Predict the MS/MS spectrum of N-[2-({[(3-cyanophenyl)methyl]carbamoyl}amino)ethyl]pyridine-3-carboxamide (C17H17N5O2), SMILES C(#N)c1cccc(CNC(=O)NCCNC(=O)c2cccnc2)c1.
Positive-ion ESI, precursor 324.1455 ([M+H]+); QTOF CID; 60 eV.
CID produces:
# W [<5%]
134.0476 / 80.0503 / 77.0385
# M [5-30%]
149.0713 / 117.0535 / 116.0489 / 89.0395
# S [>30%]
106.0293 / 78.0343
